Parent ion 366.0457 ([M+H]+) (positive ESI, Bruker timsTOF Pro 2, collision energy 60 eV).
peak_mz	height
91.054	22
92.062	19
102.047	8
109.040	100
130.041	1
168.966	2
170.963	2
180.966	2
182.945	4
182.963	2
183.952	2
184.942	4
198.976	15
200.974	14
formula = C15H16BrN3O3
fragments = 198.976 C8H8BrO+; 109.040 C5H5N2O+; 91.054 C7H7+
name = methyl 3-(3-bromophenyl)-3-[(3-methyl-1H-pyrazol-5-yl)formamido]propanoate
smiles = COC(=O)CC(NC(=O)c1cc(C)n[nH]1)c1cccc(Br)c1
